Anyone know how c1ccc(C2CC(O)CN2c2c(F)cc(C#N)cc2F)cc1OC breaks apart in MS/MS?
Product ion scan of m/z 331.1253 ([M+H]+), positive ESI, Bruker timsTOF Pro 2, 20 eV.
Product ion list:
S (> 30 %) at m/z 159.081, 313.116 [C18H15F2N2O+], 144.058.
M (5–30 %) at m/z 197.053 [C9H7F2N2O+].
W (≤ 5 %) at m/z 179.042 [C9H5F2N2+], 135.081, 147.082.
